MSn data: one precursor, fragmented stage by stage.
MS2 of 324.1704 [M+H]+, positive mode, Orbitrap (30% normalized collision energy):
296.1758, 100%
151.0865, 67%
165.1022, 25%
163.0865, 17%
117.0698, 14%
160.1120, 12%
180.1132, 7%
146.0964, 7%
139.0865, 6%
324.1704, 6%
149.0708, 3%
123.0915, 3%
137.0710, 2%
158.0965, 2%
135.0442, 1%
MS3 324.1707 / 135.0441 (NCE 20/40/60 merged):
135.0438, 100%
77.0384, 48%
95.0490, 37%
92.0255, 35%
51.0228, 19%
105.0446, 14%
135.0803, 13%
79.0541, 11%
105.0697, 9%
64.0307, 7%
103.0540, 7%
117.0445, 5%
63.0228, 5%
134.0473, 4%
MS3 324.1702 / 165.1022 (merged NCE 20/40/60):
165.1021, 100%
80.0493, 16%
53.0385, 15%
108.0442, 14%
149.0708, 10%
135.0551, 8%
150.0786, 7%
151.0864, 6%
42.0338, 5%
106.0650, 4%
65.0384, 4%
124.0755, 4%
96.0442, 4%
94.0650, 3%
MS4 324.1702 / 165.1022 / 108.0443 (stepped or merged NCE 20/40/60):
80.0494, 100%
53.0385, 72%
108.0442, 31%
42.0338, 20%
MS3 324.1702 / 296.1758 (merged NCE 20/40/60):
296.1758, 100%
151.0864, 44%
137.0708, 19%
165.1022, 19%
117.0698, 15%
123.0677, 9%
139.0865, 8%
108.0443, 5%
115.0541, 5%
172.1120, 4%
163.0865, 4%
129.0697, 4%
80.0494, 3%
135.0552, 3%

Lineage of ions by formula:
C19H22N3O2+, minus C10H9NO gives C9H13N2O+, minus C3H7N gives C6H6NO+
C19H22N3O2+, minus CO gives C18H22N3O+
1. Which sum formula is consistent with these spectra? C19H21N3O2
2. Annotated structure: COc1cc(N2CCN(C3Cc4ccccc4C3)CC2=O)ccn1
